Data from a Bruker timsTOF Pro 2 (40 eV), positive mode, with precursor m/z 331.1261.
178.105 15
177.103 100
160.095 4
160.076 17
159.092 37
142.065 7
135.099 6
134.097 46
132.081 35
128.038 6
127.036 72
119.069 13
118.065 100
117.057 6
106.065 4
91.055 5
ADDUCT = [M+H]+
CANDIDATE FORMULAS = C12H24ClFN2O3S (+2.4 ppm), C18H16F2N2O2 (+2.5 ppm), C8H23ClN8S2 (+3.8 ppm), C10H20F2N4O4S (+4.5 ppm), C12H19ClN6O3 (-5.7 ppm); 67 CHNOPSFCl formulas within 10 ppm
FORMULA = C18H16F2N2O2
SMILES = CC1CN(C(=O)Cc2c(F)cccc2F)c2ccccc2C(=O)N1
NAME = 1-[2-(2,6-difluorophenyl)acetyl]-3-methyl-2,3,4,5-tetrahydro-1H-1,4-benzodiazepin-5-one
